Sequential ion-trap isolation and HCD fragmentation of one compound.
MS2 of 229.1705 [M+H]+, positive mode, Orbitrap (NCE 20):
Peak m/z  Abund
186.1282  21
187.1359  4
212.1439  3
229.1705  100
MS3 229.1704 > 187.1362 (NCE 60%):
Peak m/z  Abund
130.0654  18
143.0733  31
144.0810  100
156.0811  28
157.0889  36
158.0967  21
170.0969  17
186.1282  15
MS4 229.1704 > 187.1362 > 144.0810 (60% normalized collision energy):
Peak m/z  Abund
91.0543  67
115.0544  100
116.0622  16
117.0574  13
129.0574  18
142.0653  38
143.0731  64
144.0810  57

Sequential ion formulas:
C15H21N2+ -(C2H4N)-> C13H17N+ -(C3H7)-> C10H10N+
formula: C15H20N2
class: Organoheterocyclic compounds > Benzodiazepines > 1,4-benzodiazepines
smiles: c1cc2c3c(c1)C1CCCC1CN3CCNC2
name: Vabicaserin
